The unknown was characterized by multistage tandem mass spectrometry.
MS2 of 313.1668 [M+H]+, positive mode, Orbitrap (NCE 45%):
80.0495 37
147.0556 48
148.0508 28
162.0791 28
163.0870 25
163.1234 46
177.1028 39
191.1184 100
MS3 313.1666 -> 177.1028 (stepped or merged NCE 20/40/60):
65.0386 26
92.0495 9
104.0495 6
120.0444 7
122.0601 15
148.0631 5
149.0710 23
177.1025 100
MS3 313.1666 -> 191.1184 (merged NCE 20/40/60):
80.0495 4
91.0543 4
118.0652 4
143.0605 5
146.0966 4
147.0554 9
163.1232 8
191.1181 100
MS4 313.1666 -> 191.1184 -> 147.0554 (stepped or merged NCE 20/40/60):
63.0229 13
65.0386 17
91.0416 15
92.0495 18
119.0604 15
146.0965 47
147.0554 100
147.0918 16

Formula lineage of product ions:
C17H21N4O2+ -(C7H8N2O)-> C10H13N2O+
C17H21N4O2+ -(C6H6N2O)-> C11H15N2O+ -(C3H8)-> C8H7N2O+
Q: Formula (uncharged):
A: C17H20N4O2
Q: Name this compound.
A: 5-(diethylammonio)-2-{(E)-[2-(pyridin-4-ylcarbonyl)hydrazinylidene]methyl}phenolate
Q: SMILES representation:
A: CCN(CC)c1ccc(C=NNC(=O)c2ccncc2)c(O)c1
